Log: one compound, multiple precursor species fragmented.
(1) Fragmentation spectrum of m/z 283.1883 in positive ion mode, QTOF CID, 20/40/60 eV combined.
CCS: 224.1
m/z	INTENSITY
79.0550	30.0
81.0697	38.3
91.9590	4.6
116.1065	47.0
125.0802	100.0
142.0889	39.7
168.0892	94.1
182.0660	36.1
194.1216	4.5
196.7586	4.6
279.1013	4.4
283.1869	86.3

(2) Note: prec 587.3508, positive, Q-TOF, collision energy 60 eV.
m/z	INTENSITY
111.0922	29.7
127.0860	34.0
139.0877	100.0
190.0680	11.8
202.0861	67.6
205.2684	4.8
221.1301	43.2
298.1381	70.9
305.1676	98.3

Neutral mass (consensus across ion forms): 282.1810 from 283.1883 as [M+H]+; 282.1808 from 587.3508 as [2M+Na]+
1. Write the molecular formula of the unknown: C12H22N6O2
2. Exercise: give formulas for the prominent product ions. from the [M+H]+ precursor, 182.0660 C6H8N5O2+; 168.0892 C6H10N5O+; 116.1065 C6H14NO+; 81.0697 C6H9+; 79.0550 C6H7+
3. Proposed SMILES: CC1CCC(O)CN1C(=O)NCc1nnc(N(C)C)[nH]1
